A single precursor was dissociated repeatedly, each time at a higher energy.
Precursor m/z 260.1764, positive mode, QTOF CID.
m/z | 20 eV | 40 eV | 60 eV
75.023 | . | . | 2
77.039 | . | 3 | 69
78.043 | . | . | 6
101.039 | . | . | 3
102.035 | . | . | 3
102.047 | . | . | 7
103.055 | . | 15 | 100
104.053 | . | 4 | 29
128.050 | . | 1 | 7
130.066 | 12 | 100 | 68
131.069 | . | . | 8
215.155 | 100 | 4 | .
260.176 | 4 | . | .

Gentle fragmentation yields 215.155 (C14H19N2+) as the main ion, while stronger fragmentation makes 103.055 (C8H7+) the main ion.
1. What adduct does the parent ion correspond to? [M+H]+
2. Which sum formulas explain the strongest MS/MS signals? 215.155 C14H19N2+; 130.066 C9H8N+; 103.055 C8H7+; 77.039 C6H5+
3. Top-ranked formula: C15H21N3O
4. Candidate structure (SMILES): Cc1cc(CNC(C)(C(N)=O)C(C)C)ccc1C#N
5. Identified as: 2-{[(4-cyano-3-methylphenyl)methyl]amino}-2,3-dimethylbutanamide
